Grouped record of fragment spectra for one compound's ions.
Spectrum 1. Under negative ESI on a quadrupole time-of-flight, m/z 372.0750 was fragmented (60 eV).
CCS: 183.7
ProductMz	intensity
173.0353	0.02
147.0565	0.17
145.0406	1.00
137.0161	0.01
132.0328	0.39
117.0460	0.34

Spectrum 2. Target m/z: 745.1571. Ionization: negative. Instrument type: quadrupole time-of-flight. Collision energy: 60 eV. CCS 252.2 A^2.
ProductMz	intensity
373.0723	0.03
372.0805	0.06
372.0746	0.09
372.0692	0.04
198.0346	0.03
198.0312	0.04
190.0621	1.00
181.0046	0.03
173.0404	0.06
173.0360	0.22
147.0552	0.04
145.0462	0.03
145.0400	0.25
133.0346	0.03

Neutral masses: 373.0823 from 372.0750 as [M-H]-; 373.0822 from 745.1571 as [2M-H]-.
{"formula": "C18H16ClN3O4", "fragments": "from the [2M-H]- precursor, 190.0621 C9H8N3O2-, 173.0360 C9H5N2O2-, 147.0552 C8H7N2O-, 145.0400 C8H5N2O-", "smiles": "O=C(O)CC(NC(=O)Cn1c(=O)[nH]c2ccccc21)c1cccc(Cl)c1"}
